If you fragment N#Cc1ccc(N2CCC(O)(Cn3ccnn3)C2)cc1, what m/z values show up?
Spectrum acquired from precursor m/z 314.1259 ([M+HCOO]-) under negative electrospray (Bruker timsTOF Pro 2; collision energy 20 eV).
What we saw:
- MAJOR, above 30% of base peak: 185.0719 [C11H9N2O-],268.1193 [C14H14N5O-]
- MODERATE, 5-30%: 68.0254 [C2H2N3-]
- MINOR, below 5%: 314.1256
CCS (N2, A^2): 173.1
